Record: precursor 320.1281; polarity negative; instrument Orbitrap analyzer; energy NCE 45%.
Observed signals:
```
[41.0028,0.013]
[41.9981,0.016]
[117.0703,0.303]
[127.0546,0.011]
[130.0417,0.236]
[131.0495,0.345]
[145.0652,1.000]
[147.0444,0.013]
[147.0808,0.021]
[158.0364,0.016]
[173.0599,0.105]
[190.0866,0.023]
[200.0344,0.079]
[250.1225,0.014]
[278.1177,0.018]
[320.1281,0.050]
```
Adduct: [M-H]-
Neutral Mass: 321.1365
Fragments: 145.0652 C10H9O-; 131.0495 C9H7O-; 117.0703 C9H9-
Formula: C20H19NO3
Rdbe: 12
Groups: lactam, ketone, benzene ring
Smiles: O=C1C(O)=C(C(C)=O)C(c2ccccc2)N1C(C)c1ccccc1
